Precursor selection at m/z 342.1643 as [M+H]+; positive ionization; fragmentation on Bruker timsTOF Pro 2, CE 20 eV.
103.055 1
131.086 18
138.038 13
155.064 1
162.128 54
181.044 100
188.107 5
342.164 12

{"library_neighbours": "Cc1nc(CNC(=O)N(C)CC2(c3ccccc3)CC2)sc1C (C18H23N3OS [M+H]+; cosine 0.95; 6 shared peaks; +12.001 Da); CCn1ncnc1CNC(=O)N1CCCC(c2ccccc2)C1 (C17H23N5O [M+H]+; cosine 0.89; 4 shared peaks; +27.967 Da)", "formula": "C19H23N3OS", "precursor_ion": "C19H24N3OS+", "fragments": "181.044 C8H9N2OS+; 162.128 C11H16N+; 131.086 C10H11+", "smiles": "CN(CC1(c2ccccc2)CC1)C(=O)NCc1nc(C2CC2)cs1"}
